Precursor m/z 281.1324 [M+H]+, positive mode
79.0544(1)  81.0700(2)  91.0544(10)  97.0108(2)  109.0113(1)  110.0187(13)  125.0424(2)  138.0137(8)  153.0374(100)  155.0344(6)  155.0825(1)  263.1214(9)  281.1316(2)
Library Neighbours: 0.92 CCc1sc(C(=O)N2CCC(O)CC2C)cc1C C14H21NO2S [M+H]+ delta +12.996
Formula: C14H20N2O2S
Fragments: 263.1214 C14H19N2OS+, 153.0374 C8H9OS+, 138.0137 C7H6OS+, 110.0187 C6H6S+
Groups: amide, lactam, thiophene
Name: 5-ethyl-4-methyl-N-(7-oxoazepan-4-yl)thiophene-2-carboxamide
Smiles: CCc1sc(C(=O)NC2CCNC(=O)CC2)cc1C
Instrument: Bruker timsTOF Pro 2
Collision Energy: stepped 20/40/60 eV
Ccs: 170.7
